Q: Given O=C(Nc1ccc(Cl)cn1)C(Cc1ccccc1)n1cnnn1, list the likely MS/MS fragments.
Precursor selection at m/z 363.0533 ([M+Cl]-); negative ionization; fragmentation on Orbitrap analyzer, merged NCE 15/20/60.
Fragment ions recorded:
≤ 5 %: 257.048. 5–30 %: 127.006, 221.048. > 30 %: 69.020 [CHN4-], 95.024, 327.076 [C15H12ClN6O-].
